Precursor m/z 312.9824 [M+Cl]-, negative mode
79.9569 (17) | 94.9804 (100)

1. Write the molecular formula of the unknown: C6H14O8S2
2. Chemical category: Organosulfonic acids and derivatives
3. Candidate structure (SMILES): CS(=O)(=O)OCC(O)C(O)COS(C)(=O)=O
4. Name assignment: Treosulfan
5. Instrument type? Orbitrap ID-X
6. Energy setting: NCE 60%
